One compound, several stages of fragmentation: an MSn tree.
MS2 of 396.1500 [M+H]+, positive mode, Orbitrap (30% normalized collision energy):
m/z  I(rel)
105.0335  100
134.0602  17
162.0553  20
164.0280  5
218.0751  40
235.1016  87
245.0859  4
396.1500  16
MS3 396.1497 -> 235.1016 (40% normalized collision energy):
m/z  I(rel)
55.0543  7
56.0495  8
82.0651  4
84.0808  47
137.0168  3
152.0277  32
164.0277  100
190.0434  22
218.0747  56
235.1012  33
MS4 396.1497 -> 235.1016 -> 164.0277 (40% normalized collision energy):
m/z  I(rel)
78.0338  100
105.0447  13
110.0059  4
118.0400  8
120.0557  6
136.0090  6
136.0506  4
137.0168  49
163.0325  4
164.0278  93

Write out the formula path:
C20H22N5O2S+ -(C9H7NO2)-> C11H15N4S+ -(C4H9N)-> C7H6N3S+
Question: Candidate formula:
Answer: C20H21N5O2S
Question: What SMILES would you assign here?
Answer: C(NC(=O)c1ccccc1)C(=O)NC1CCN(c2nc3cccnc3s2)CC1
